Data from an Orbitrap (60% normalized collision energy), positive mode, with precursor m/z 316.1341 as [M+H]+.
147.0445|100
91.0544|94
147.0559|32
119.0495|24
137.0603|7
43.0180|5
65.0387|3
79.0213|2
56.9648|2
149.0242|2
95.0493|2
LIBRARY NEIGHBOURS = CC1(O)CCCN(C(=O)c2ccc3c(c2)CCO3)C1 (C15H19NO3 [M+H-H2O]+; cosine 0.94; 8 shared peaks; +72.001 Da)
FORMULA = C21H17NO2
SMILES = CC(=O)c1ccc(C(=O)Nc2ccccc2-c2ccccc2)cc1
